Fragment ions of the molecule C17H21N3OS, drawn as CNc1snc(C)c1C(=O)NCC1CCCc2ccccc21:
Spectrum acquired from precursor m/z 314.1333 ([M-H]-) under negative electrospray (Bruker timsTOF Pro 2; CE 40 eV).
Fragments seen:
(70.9839; 0.09)
(96.9860; 0.05)
(98.0069; 0.19) C4H4NS-
(112.0098; 0.90) C4H4N2S-
(113.0061; 0.03)
(127.0342; 0.79) C5H7N2S-
(134.0366; 0.03)
(152.0294; 0.18) C6H6N3S-
(170.0394; 1.00) C6H8N3OS-
CCS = 180.0
